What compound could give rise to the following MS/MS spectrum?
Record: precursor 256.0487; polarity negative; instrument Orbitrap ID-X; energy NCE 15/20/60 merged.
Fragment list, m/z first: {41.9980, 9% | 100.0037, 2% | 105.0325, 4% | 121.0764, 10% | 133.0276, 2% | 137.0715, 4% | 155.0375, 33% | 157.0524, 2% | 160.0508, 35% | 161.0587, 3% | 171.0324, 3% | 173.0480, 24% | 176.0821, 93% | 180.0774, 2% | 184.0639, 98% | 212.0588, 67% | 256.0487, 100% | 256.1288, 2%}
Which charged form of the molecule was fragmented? [M-H]-
So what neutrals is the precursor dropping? CO2 (carbon dioxide) to 212.0588
So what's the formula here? C10H12ClN3O3
Compound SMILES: CC(C)c1ncc(Cl)c(C(=O)NCC(=O)O)n1
